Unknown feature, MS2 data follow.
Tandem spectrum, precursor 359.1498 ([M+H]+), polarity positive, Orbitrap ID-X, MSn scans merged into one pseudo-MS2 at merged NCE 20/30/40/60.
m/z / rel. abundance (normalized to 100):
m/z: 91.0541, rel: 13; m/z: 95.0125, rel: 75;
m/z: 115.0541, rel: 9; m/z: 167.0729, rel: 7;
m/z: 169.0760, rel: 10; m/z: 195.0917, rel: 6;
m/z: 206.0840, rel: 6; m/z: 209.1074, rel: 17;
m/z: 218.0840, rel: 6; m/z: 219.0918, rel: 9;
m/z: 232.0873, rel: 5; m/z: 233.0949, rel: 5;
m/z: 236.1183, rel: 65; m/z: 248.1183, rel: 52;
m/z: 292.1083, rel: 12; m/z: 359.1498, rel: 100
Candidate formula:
C21H18N4O2
Propose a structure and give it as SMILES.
Cc1ccccc1-n1nc2c(c1-n1cccc1)CN(C(=O)c1ccco1)C2
